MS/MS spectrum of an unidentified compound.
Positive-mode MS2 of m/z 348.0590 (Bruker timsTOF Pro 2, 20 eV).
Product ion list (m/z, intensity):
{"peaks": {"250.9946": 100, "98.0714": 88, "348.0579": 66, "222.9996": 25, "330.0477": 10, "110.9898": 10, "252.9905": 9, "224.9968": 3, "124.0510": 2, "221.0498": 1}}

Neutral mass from [M+H]+: 348.0590 - 1.0073 = 347.0517 Da.
Considering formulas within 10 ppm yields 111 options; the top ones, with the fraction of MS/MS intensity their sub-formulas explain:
C11H14FN5O3S2 -1.4 ppm, 100%
C17H12F2NO3P -1.6 ppm, 100%
C14H13N5O2S2 +1.9 ppm, 100%
Candidate C14H13N5O2S2 preferred (+1.9 ppm, RDBE 11); candidates such as C11H14FN5O3S2 achieve the same coverage only with more heteroatom kinds.
Going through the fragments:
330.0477 C14H12N5OS2+, loss of water (H2O)
250.9946 C10H7N2O2S2+, loss of C4H7N3
222.9996 C9H7N2OS2+, loss of C5H7N3O
110.9898 C5H3OS+, loss of C9H11N5OS
98.0714 C4H8N3+, loss of C10H6N2O2S2
Hence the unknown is c1sc(NC(=O)c2cccs2)nc1CC(=O)Nc1ccn(C)n1, corresponding to C14H13N5O2S2.
